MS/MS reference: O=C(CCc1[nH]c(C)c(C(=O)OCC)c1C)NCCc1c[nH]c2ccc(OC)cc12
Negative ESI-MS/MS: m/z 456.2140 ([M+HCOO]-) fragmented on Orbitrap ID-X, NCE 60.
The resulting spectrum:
tall: m/z 237.1235 [C12H17N2O3-]; 216.0894; 148.0760 [C9H10NO-]; 220.0970 [C12H14NO3-]; 157.0525 [C10H7NO-]; 144.0448 [C9H6NO-]; 219.1129 [C12H15N2O2-]; 231.1129 [C13H15N2O2-]; 192.1020 [C11H14NO2-]; 120.0812 [C8H10N-]
medium: m/z 58.0293 [C2H4NO-]; 44.9977 [CHO2-]; 364.1658 [C21H22N3O3-]; 200.0582; 191.0816 [C10H11N2O2-]; 174.0789; 189.1024 [C11H13N2O-]; 166.0865 [C9H12NO2-]; 178.0865 [C10H12NO2-]; 172.0633 [C10H8N2O-]
